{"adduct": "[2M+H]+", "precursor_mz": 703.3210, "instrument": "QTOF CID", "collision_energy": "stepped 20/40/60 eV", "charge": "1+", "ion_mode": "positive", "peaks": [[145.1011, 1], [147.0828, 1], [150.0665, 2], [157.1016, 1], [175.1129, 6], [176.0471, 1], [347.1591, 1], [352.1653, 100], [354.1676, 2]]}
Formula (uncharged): C20H21N3O3
Q: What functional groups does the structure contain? amide; benzene ring; pyridine
Putative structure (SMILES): Cc1ccc(C2(C(=O)Nc3cnc4onc(C)c4c3)CCOCC2)cc1
